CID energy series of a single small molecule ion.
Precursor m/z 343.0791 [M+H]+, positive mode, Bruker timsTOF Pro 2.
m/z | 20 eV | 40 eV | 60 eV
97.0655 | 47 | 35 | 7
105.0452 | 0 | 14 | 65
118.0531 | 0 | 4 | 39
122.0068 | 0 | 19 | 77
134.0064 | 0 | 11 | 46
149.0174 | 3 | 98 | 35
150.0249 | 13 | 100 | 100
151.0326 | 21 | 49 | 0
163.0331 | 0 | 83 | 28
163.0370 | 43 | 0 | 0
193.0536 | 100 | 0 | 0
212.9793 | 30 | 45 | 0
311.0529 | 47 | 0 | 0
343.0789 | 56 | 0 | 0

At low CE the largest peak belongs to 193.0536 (C7H13O4S+); by high CE, 150.0249 (C7H6N2S+) is largest.
formula: C14H18N2O4S2
smiles: COC(CS(=O)(=O)Nc1nsc2ccccc12)C1CCOC1
